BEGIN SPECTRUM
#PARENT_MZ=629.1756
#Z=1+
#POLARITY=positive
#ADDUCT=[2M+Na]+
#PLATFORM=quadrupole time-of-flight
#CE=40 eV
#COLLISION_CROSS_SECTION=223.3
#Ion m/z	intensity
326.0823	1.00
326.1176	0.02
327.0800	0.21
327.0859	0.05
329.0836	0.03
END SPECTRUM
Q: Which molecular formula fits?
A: C16H17NO3S
Q: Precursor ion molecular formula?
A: C32H34N2NaO6S2+
